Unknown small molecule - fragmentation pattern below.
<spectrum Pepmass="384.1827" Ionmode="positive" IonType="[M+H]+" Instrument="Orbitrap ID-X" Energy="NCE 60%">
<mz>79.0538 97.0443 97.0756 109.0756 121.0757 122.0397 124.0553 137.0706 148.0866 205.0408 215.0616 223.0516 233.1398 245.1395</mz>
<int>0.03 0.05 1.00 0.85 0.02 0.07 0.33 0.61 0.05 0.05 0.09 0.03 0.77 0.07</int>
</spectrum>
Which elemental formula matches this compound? C20H22FN5O2
Enter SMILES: CCCc1cc(=O)n(CC(=O)Nc2cccc(F)c2)c(-n2nc(C)cc2C)n1
